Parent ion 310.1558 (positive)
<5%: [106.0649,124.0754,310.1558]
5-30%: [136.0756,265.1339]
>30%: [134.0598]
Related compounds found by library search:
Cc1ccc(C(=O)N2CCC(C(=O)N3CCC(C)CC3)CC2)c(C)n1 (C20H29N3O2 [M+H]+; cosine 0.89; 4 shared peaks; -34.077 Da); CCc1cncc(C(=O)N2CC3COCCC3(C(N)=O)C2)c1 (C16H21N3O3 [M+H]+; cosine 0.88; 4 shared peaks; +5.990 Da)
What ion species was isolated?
[M+H]+
Formulas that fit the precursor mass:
C18H19N3O2 (+2.6 ppm), C16H24NO3P (-2.8 ppm), C8H20FN9OS (-3.3 ppm), C8H17F2N9O2 (+3.9 ppm); 15 CHNOPSFCl formulas within 5 ppm
Identify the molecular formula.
C18H19N3O2
Mass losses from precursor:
CH3NO (formamide (or NH3 + CO)) to 265.1339
Proposed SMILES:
Cc1ccc(C(=O)N2Cc3ccccc3CC2C(N)=O)c(C)n1
Instrument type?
Orbitrap ID-X
Which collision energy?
NCE 30
